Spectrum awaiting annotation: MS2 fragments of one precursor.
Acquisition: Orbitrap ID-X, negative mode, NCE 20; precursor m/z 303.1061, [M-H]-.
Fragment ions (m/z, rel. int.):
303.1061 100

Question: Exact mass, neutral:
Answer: 304.1136
Question: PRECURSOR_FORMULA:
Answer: C15H13F2N4O-
Question: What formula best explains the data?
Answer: C15H14F2N4O
Question: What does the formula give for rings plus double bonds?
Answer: 10
Question: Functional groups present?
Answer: amide, benzene ring, pyrrolidine, pyrimidine, aryl fluoride
Question: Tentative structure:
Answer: O=C(Nc1cnc(N2CCCC2)nc1)c1cc(F)cc(F)c1
Question: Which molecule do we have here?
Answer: 3,5-DIFLUORO-N-[2-(PYRROLIDIN-1-YL)PYRIMIDIN-5-YL]BENZAMIDE
